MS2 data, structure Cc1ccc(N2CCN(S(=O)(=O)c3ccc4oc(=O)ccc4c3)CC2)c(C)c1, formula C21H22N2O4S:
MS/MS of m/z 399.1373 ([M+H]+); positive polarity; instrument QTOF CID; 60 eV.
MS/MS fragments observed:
+++, above 30% of base peak: 148.1126 [C10H14N+]. ++, 5-30%: 132.0813 [C9H10N+], 133.0889 [C9H11N+].
Ion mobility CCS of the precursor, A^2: 197.6
